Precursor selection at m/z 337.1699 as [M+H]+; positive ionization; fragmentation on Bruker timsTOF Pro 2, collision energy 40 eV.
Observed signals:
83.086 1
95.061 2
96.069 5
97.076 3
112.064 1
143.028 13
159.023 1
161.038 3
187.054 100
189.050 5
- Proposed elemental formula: C16H24N4O2S
- Assigned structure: Cc1nc(S(=O)(=O)CCn2cccn2)n(C2CCCCC2)c1C
